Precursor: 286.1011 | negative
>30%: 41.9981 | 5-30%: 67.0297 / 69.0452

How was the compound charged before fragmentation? [M-H]-. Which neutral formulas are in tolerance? C12H15F2N3O3 (+0.8 ppm), C15H17N3OS (-3.0 ppm), C9H16F3N3O4 (-3.2 ppm); 16 CHNOPSFCl formulas within 5 ppm. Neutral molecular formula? C12H15F2N3O3. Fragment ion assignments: 69.0452 C3H5N2-, 67.0297 C3H3N2-, 41.9981 CNO-. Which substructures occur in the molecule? carboxylic acid; amide; pyrazole. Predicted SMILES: n1(CC(=O)O)cc(NC(=O)C2CCC(F)(F)CC2)cn1. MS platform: Orbitrap ID-X. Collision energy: NCE 60%.
